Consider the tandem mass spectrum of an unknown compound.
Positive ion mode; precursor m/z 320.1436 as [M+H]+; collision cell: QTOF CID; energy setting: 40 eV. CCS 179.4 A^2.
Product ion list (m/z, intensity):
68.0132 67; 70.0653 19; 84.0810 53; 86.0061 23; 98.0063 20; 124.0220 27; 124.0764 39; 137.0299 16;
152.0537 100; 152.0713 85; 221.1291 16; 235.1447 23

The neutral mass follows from [M+H]+ as 320.1436 - 1.0073 = 319.1363 Da.
Exam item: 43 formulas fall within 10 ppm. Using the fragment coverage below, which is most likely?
C13H22FN3O3S -0.8 ppm, 100%
C16H21N3O2S +2.7 ppm, 100%
C9H18FN9OS +7.6 ppm, 95%
Rather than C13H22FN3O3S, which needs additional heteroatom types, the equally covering C16H21N3O2S is selected (+2.7 ppm, RDBE 8).
The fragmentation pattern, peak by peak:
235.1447 C13H19N2O2+, loss of C3H3NS
152.0713 C8H10NO2+, loss of C8H12N2S
152.0537 C8H10NS+, loss of C8H12N2O2
124.0764 C7H10NO+, loss of C9H12N2OS
124.0220 C6H6NS+, loss of C10H16N2O2
84.0810 C5H10N+, loss of C11H12N2O2S; tetrahydropyridinium (piperidine type)
68.0132 C3H2NO+, loss of C13H20N2OS
Matched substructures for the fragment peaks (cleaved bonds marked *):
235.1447 *C1CCCCN1C(=O)c1cc(C(C)CC)no1
152.0713 *C(=O)c1cc(C(C)CC)no1
152.0537 *CCCCC(*)c1nccs1
124.0764 *c1cc(C(C)CC)no1
The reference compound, c1(C(=O)N2CCCCC2c2nccs2)cc(C(C)CC)no1, has the formula C16H21N3O2S.
